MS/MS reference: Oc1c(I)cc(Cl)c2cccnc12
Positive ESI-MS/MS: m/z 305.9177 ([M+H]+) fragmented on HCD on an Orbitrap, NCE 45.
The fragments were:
# HIGH [>30%]
179.0131 [C9H6ClNO+] 151.0181 [C8H6ClN+]
# MID [5-30%]
305.9174 [C9H6ClINO+]
